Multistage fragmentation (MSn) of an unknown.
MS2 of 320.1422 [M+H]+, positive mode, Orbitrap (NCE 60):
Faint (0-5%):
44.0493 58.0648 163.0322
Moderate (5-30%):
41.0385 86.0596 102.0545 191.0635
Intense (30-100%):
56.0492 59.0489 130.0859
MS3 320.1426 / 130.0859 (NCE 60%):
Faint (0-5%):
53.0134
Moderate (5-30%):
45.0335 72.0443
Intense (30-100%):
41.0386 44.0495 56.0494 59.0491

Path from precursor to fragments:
C16H22N3O2S+, minus C10H10N2S gives C6H12NO2+
Elemental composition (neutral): C16H21N3O2S
SMILES: CCOCC(=O)NCCn1nc(-c2cccs2)cc1C1CC1
